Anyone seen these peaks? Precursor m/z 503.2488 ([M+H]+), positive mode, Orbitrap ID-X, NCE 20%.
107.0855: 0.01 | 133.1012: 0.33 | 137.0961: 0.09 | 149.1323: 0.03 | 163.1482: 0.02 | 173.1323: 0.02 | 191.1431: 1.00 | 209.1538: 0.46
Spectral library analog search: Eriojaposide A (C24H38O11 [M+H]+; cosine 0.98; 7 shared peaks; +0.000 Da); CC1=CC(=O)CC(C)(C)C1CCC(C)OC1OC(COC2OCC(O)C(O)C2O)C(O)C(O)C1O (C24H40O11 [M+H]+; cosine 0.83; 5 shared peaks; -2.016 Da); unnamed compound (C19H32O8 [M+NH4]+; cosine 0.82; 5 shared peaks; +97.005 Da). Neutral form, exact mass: 502.2414. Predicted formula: C24H38O11. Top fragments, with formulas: 209.1538 C13H21O2+, 191.1431 C13H19O+, 137.0961 C9H13O+, 133.1012 C10H13+. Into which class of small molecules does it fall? Fatty acyl glycosides. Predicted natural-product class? Terpenoids > Apocarotenoids. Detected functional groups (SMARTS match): ketone; alcohol; glycoside. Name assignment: Salvionoside B. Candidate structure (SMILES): O(C1OCC(O)(CO)C1O)C1C(OC(C)C=CC2C(C)=CC(=O)CC2(C)C)OC(CO)C(O)C1O. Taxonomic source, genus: Trifolium.
